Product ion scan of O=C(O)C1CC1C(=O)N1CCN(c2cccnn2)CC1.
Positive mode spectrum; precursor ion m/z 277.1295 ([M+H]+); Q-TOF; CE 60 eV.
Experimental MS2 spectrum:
MAJOR (>30%)	96.056,122.072
MODERATE (5-30%)	78.035,79.030,80.050,81.046,82.053,83.061,85.029,93.045,94.053,94.066,95.013,95.061,105.045,108.056,120.056,134.072,136.087,148.087
CCS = 154.6
